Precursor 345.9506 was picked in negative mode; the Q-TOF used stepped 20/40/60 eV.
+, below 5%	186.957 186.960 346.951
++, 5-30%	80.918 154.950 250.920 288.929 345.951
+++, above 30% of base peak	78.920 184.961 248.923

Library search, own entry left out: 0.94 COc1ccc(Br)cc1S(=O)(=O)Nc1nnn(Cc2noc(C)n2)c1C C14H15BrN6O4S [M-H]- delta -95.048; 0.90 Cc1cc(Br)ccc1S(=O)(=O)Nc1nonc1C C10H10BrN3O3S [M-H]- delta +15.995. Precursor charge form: [M-H]-. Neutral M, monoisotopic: 346.9575. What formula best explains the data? C10H10BrN3O4S. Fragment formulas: 248.923 C7H6BrO3S-; 184.961 C7H6BrO-; 154.950 C6H4Br-; 78.920 Br-. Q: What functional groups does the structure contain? methoxy; sulfonamide; benzene ring; aryl bromide. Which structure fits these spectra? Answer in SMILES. COc1ccc(Br)cc1S(=O)(=O)Nc1noc(C)n1.
